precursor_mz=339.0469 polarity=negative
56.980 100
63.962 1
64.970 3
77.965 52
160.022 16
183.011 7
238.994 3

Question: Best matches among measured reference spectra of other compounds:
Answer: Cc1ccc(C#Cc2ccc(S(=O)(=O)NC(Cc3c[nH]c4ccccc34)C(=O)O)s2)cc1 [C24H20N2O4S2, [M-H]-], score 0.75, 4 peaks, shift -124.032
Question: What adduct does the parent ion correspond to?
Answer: [M-H]-
Question: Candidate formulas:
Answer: C13H11F2N4O3P (+1.5 ppm), C19H14Cl2N2 (+2.3 ppm), C14H16N2O4S2 (-2.9 ppm); 57 CHNOPSFCl formulas within 5 ppm
Question: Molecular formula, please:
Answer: C14H16N2O4S2
Question: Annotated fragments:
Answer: 160.022 C9H6NS-; 77.965 NO2S-
Question: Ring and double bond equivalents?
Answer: 8
Question: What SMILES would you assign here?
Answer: N(C(C(=O)O)C(C)C)S(=O)(=O)c1cnc(-c2ccccc2)s1
Question: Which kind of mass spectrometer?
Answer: Orbitrap ID-X
Question: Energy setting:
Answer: NCE 60
